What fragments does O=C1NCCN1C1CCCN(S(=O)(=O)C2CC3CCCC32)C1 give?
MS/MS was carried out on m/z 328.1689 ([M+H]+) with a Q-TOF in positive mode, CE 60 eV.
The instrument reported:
84.0810[100], 95.0861[47], 93.0703[17], 164.0829[10], 91.0545[8], 80.0621[6], 77.0389[6], 170.1298[6]
Ion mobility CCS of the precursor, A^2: 173.2
